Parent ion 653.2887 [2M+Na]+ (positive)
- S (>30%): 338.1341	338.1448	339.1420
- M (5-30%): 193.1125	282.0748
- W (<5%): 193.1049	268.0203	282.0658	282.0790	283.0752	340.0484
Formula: C16H18FN5O
Fragments: 282.0790 C14H9FN5O+
Smiles: CC(C)(C)n1cc(C#N)c(NC(=O)NCc2cccc(F)c2)n1
Name: 3-(1-tert-butyl-4-cyano-1H-pyrazol-3-yl)-1-[(3-fluorophenyl)methyl]urea
Instrument: Bruker timsTOF Pro 2
Collision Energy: 40 eV
Ccs: 253.0
